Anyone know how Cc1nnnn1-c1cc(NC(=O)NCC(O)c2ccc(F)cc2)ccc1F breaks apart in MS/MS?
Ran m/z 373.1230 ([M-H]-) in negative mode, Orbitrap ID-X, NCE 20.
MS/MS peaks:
41.9981 [9.3]
180.0465 [100.0]
192.0690 [29.9]
